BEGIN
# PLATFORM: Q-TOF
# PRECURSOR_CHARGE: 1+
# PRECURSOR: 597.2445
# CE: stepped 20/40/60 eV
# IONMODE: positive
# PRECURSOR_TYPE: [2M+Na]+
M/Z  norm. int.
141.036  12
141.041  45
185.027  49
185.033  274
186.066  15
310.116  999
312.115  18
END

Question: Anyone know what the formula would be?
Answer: C15H17N3O3
Question: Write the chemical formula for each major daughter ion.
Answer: 310.116 C15H17N3NaO3+
Question: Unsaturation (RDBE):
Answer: 9
Question: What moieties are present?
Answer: carboxylic acid, amide, pyridine, imidazole
Question: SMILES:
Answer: CC(CN(C(=O)c1cn2ccccc2n1)C1CC1)C(=O)O
Question: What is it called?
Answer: 3-(N-cyclopropyl-1-{imidazo[1,2-a]pyridin-2-yl}formamido)-2-methylpropanoic acid
